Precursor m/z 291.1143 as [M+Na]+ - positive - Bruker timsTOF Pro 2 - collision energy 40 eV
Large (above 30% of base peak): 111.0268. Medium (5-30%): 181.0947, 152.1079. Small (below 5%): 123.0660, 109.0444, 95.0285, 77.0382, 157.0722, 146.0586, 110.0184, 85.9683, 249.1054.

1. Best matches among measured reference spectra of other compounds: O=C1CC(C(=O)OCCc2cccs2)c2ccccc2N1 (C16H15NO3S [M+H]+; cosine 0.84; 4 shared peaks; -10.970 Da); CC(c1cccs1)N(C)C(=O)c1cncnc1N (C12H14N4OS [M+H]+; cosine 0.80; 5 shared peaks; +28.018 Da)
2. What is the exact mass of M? 268.1245
3. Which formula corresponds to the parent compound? C13H20N2O2S
4. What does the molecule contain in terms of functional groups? amide; thiophene
5. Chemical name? 2-acetamido-N,2-dimethyl-N-[(5-methylthiophen-2-yl)methyl]propanamide
6. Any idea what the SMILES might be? CC(=O)NC(C)(C)C(=O)N(C)Cc1ccc(C)s1
